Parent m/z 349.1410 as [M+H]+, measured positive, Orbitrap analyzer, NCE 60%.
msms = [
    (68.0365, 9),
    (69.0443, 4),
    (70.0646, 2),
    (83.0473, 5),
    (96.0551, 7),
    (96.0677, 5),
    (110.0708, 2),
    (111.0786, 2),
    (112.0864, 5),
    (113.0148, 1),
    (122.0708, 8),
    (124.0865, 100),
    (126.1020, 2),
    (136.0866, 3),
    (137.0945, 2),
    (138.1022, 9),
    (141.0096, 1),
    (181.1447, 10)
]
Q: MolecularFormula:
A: C17H21ClN4O2
Q: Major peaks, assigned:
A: 181.1447 C9H17N4+; 138.1022 C7H12N3+; 124.0865 C6H10N3+
Q: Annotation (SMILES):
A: CCn1ccnc1N1CCN(C(=O)COc2ccc(Cl)cc2)CC1
